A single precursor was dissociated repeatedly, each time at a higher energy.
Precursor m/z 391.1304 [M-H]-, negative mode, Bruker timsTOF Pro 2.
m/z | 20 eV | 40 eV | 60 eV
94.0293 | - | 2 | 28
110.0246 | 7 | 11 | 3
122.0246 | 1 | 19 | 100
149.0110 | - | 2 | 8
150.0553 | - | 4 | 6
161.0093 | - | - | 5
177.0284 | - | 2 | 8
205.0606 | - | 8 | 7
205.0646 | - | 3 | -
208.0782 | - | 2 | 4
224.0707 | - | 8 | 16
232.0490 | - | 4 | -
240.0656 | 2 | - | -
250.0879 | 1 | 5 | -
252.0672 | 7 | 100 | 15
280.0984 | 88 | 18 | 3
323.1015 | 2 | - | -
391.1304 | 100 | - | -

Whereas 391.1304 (C22H19N2O5-) is the most intense fragment under gentle conditions, 122.0246 (C6H4NO2-) prevails under harsh ones.
{"fragments": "280.0984 C17H14NO3-; 252.0672 C15H10NO3-; 224.0707 C14H10NO2-; 122.0246 C6H4NO2-; 110.0246 C5H4NO2-; 94.0293 C5H4NO-", "formula": "C22H20N2O5", "smiles": "O=C(NC(Cc1ccccc1)C(=O)Nc1ccc2c(c1)OCCO2)c1ccco1"}
